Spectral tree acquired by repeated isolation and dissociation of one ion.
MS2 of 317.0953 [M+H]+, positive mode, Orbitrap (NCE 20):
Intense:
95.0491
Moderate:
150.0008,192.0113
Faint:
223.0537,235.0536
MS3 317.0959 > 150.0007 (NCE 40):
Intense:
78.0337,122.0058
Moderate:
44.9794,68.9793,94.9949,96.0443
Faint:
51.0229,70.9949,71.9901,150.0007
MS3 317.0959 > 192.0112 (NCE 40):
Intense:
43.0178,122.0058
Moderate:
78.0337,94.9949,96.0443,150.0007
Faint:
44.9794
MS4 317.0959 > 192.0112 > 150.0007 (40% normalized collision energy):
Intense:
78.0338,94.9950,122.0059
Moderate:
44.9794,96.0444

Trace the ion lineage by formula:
C16H17N2O3S+ -(C9H13NO2)-> C7H4NOS+
C16H17N2O3S+ -(C7H11NO)-> C9H6NO2S+ -(C2H2O)-> C7H4NOS+
Composition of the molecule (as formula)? C16H16N2O3S
Deduced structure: Cc1ccc(CN(C)C(=O)c2c(-c3cccs3)noc2C)o1
